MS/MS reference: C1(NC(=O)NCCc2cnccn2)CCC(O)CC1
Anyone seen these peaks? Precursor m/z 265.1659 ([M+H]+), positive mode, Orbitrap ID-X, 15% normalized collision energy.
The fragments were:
mz[107.060]=0.04 [C6H7N2+] / mz[116.107]=0.19 [C6H14NO+] / mz[124.087]=1.00 [C6H10N3+] / mz[150.066]=0.35 [C7H8N3O+] / mz[265.166]=0.25 [C13H21N4O2+]
